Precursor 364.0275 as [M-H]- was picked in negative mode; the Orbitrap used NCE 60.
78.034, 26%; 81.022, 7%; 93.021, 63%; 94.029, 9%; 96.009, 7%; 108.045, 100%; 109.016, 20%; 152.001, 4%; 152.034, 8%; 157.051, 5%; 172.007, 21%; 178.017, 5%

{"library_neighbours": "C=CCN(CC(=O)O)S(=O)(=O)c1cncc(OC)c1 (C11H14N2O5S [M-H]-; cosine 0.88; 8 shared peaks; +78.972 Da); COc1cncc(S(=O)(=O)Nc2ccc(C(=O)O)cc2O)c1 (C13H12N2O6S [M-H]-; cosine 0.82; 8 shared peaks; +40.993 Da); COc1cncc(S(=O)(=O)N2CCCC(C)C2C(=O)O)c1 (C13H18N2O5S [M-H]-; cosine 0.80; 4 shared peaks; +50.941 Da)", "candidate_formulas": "C14H12ClN5O3S (-0.4 ppm), C10H16ClF3N3O2PS (+1.7 ppm), C15H12F5NS2 (+4.5 ppm); 69 CHNOPSFCl formulas within 5 ppm", "formula": "C14H12ClN5O3S", "fragments": "108.045 C6H6NO-; 94.029 C5H4NO-; 78.034 C5H4N-", "smiles": "COc1cncc(S(=O)(=O)Nc2ccn(-c3ncccc3Cl)n2)c1", "name": "N-[1-(3-chloropyridin-2-yl)-1H-pyrazol-3-yl]-5-methoxypyridine-3-sulfonamide"}
